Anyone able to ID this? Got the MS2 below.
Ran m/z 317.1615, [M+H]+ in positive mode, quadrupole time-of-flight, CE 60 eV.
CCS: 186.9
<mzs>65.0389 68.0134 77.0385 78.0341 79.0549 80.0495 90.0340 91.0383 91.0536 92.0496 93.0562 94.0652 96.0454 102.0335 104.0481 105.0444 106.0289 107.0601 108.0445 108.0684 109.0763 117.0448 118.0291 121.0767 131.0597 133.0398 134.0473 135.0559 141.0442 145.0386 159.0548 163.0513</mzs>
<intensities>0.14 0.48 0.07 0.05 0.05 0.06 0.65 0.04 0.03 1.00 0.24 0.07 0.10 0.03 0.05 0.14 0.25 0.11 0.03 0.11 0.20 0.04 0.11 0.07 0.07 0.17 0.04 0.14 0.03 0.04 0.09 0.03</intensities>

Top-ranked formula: C16H20N4O3
Structure, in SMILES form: CCC(C)c1cc(C(=O)Nc2cccc(NC(=O)NC)c2)on1
